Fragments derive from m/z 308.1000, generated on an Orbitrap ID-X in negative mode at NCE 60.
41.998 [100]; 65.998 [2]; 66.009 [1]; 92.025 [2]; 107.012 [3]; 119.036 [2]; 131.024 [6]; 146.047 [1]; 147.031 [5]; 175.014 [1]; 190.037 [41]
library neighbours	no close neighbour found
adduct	[M-H]-
neutral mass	309.1073
formula	C12H15N5O5
precursor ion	C12H14N5O5-
diagnostic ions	41.998 = cyanate
rdbe	8
smiles	CC(C)(C)OC(=O)Nc1nc(=O)c2ncn(CC(=O)O)c2[nH]1
